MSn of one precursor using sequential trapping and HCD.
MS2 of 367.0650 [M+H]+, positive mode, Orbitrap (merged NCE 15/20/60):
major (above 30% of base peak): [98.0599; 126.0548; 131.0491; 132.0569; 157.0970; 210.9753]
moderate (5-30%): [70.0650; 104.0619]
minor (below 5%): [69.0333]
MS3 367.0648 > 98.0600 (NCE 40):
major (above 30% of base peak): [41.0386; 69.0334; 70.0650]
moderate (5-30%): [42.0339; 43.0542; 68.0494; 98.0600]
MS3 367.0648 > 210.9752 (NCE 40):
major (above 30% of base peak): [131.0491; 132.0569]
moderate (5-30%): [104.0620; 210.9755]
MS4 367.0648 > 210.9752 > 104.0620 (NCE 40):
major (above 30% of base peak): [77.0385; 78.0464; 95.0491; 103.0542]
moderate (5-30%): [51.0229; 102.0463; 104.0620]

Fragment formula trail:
C16H20BrN2O3+ -(C11H12BrNO2)-> C5H8NO+
C16H20BrN2O3+ -(C7H12N2O2)-> C9H8BrO+ -(CBrO)-> C8H8+
FORMULA: C16H19BrN2O3
SMILES: CN(C(=O)CN1CCCC1=O)C1CCOc2ccc(Br)cc21
